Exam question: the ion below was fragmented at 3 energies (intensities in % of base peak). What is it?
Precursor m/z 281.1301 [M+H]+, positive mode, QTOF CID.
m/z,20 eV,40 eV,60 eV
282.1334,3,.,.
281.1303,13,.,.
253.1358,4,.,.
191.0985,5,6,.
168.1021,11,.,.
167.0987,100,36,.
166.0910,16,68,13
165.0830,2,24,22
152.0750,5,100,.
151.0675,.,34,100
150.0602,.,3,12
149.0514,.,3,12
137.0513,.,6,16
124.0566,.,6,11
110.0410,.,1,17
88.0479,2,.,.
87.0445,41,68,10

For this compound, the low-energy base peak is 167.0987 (C9H12FN2+) and the high-energy base peak is 151.0675 (C8H8FN2+).
1. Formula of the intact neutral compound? C14H17FN2O3
2. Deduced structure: CN1CCN(C(=O)C2COCCO2)c2cc(F)ccc21
